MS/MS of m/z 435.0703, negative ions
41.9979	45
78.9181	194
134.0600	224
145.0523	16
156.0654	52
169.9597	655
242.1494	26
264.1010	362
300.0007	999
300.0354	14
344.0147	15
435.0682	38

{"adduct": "[M-H]-", "formula": "C23H21BrN2O2", "precursor_ion": "C23H20BrN2O2-", "fragments": "300.0007 C15H11BrNO-; 264.1010 C17H14NO2-; 169.9597 C6H5BrN-; 134.0600 C8H8NO-; 78.9181 Br-; 41.9979 CNO-", "diagnostic_ions": "78.9181 = bromide, 41.9979 = cyanate", "smiles": "Cc1ccc(C(=O)NC(Cc2ccccc2)C(=O)Nc2ccc(Br)cc2)cc1", "instrument": "Orbitrap ID-X", "collision_energy": "NCE 30%"}
